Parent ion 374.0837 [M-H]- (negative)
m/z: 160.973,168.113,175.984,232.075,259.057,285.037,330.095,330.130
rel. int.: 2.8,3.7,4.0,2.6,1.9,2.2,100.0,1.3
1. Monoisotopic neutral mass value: 375.0923
2. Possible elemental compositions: C14H21N3O5S2 (-3.4 ppm), C10H18FN3O11 (-4.2 ppm), C16H23FNO2PS2 (+4.8 ppm); 65 CHNOPSFCl formulas within 5 ppm
3. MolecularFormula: C14H21N3O5S2
4. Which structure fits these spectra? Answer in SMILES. CCNC(=O)CN1CCN(S(=O)(=O)c2cc(C(=O)O)sc2C)CC1
5. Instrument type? Orbitrap ID-X
6. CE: 20% (normalized)
